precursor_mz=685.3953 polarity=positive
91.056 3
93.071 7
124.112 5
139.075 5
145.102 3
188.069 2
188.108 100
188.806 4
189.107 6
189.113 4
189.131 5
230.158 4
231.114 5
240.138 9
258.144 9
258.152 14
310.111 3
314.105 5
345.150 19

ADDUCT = [2M+H]+
FORMULA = C20H26N2O3
FRAGMENTS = 258.152 C16H20NO2+, 230.158 C15H20NO+, 145.102 C11H13+, 93.071 C7H9+
RDBE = 9
NAME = N-({4-[(2-oxopyrrolidin-1-yl)methyl]phenyl}methyl)-6-oxaspiro[2.5]octane-1-carboxamide
SMILES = C1CC2(CCO1)CC2C(=O)NCc1ccc(CN2CCCC2=O)cc1
INSTRUMENT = Bruker timsTOF Pro 2
COLLISION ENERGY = 60 eV
CCS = 251.2
